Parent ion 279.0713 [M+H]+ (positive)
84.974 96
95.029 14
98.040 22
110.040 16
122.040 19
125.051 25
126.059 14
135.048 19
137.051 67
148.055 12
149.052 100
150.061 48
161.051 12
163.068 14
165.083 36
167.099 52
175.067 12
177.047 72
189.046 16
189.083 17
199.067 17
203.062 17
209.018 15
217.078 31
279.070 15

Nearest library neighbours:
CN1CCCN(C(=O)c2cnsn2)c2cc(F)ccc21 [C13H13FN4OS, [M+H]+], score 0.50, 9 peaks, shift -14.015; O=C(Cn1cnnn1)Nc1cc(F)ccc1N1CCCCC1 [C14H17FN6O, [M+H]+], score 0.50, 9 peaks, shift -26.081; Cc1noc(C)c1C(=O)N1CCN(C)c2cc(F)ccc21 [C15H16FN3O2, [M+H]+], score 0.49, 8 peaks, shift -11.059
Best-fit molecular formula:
C12H11FN4OS
Note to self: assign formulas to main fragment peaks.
177.047 C9H6FN2O+, 167.099 C9H12FN2+, 165.083 C9H10FN2+, 149.052 C8H6FN2+, 137.051 C7H6FN2+, 135.048 C8H6FN+, 125.051 C6H6FN2+, 122.040 C7H5FN+
RDB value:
9
Functional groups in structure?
amide; aniline nitrogen; benzene ring; aryl fluoride
Identify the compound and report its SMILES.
O=C(Nc1ccc(F)cc1NC1CC1)c1csnn1
MS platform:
Bruker timsTOF Pro 2
Collision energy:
stepped 20/40/60 eV
CCS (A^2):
158.7
